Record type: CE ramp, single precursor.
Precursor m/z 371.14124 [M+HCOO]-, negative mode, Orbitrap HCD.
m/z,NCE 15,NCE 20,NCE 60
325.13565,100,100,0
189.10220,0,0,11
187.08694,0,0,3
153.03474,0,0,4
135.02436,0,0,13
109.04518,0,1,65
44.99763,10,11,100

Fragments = 325.13565 C19H18FN2O2-
Formula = C19H19FN2O2
Name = 2-(4-fluorophenyl)-N-[4-methyl-3-(2-oxopyrrolidin-1-yl)phenyl]acetamide
Smiles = Cc1ccc(NC(=O)Cc2ccc(F)cc2)cc1N1CCCC1=O
